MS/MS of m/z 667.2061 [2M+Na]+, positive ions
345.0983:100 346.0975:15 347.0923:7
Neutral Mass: 322.1075
Formula: C12H17F3N4OS
Instrument: Bruker timsTOF Pro 2
Collision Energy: 20 eV
Ccs: 242.9
